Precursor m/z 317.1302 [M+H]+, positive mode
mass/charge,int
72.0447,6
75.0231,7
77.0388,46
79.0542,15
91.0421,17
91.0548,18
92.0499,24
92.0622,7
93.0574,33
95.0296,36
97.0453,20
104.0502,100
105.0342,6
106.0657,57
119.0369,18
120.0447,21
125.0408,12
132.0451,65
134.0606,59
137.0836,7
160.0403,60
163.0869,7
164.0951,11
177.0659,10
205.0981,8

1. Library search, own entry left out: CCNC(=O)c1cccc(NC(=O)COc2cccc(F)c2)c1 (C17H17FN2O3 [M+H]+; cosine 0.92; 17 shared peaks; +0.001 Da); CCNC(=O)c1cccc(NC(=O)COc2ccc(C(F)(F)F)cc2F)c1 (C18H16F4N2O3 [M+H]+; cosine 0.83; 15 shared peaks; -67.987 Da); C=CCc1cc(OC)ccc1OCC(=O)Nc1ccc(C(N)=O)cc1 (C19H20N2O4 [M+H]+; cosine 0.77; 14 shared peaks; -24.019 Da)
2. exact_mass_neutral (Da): 316.1223
3. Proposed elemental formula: C17H17FN2O3
4. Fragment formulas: 120.0447 C7H6NO+; 119.0369 C7H5NO+; 106.0657 C7H8N+; 97.0453 C6H6F+; 95.0296 C6H4F+; 93.0574 C6H7N+; 92.0499 C6H6N+; 77.0388 C6H5+
5. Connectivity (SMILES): CCNC(=O)c1cccc(NC(=O)COc2ccccc2F)c1
6. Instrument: Bruker timsTOF Pro 2
7. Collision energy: 60 eV
8. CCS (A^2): 179.9
